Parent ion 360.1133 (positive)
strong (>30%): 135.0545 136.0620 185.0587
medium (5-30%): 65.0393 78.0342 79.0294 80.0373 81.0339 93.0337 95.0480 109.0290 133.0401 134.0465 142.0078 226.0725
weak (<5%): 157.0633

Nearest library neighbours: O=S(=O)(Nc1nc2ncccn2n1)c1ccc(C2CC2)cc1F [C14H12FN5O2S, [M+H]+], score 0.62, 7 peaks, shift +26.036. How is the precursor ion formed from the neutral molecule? [M+H]+. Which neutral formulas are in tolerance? C16H17N5O3S (+2.3 ppm), C12H22FNO8S (+2.8 ppm), C11H18ClN9OS (+4.6 ppm), C12H17N5O8 (-4.7 ppm), C10H18N9O2PS (+5.1 ppm); 93 CHNOPSFCl formulas within 10 ppm. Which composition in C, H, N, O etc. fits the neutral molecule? C16H17N5O3S. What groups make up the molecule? sulfonamide; benzene ring; pyrimidine. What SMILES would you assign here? O=S(=O)(Nc1nc2ncccn2n1)c1ccc(OC2CCCC2)cc1. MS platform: Bruker timsTOF Pro 2. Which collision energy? 60 eV. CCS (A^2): 191.2.
